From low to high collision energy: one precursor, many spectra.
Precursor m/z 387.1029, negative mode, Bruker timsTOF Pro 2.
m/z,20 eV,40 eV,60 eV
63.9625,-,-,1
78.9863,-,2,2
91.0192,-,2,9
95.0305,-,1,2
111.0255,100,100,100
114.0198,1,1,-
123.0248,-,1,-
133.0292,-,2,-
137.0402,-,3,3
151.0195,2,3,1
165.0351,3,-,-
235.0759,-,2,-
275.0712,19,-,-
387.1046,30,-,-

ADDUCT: [M-H]-
FORMULA: C16H21FN2O6S
SMILES: CS(=O)(=O)N1CCC(N(CC(=O)O)C(=O)COc2ccccc2F)CC1
